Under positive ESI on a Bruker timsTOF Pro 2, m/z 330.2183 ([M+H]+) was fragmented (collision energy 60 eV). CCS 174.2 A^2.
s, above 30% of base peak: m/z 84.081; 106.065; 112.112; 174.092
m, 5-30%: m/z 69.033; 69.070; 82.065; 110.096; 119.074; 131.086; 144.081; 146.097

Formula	C19H27N3O2
Smiles	CCN1CCC(NC(=O)Cc2ccc(N3CCCC3=O)cc2)CC1
